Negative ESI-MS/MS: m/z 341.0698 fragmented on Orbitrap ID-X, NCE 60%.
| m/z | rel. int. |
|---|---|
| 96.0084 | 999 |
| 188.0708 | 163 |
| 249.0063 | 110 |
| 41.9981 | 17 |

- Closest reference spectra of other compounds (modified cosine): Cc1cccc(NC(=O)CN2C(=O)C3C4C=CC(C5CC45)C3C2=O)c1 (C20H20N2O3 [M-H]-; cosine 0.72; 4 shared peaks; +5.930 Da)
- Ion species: [M-H]-
- Formula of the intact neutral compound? C18H15ClN2O3
- Give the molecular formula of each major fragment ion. 249.0063 C11H6ClN2O3-, 188.0708 C11H10NO2-, 96.0084 C4H2NO2-
- Degrees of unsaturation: 12
- Structural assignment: O=C(NN1C(=O)C2C3C=CC(C4CC34)C2C1=O)c1ccc(Cl)cc1
